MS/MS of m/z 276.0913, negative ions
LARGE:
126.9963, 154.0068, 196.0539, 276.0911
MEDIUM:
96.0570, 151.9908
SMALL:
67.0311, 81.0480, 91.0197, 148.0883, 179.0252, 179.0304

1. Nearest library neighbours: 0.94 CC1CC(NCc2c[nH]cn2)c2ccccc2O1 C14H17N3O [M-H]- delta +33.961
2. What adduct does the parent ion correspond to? [M-H]-
3. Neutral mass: 277.0982
4. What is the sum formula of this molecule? C14H16ClN3O
5. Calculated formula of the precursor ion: C14H15ClN3O-
6. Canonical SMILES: Clc1cccc2c1OCCCC2NCc1ncc[nH]1
7. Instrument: Bruker timsTOF Pro 2
8. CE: stepped 20/40/60 eV
9. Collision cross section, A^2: 164.0
